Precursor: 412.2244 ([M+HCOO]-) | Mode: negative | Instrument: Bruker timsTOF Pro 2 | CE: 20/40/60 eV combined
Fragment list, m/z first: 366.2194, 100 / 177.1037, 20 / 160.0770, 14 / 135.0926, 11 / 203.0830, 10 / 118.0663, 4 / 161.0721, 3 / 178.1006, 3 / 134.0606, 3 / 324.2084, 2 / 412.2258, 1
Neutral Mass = 367.2260
Formula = C22H29N3O2
Rdbe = 10
Smiles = CC(=O)Nc1cccc(C(C)NC(=O)NC(C)c2ccc(C(C)C)cc2)c1
